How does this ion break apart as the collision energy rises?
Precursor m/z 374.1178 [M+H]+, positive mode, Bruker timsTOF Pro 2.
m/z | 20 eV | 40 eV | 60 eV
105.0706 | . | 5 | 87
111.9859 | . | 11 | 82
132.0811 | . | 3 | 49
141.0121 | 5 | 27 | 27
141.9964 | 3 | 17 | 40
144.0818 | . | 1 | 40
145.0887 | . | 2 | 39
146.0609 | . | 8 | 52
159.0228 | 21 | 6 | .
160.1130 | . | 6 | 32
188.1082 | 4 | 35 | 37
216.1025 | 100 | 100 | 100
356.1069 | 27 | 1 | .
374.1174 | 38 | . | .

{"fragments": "356.1069 C18H18N3O3S+; 216.1025 C13H14NO2+; 188.1082 C12H14NO+; 160.1130 C11H14N+; 146.0609 C9H8NO+; 145.0887 C10H11N+; 144.0818 C10H10N+; 141.9964 C5H4NO2S+", "formula": "C18H19N3O4S", "smiles": "Cc1ccc(N2CCC(C(=O)NCc3nc(C(=O)O)cs3)C2=O)cc1C"}
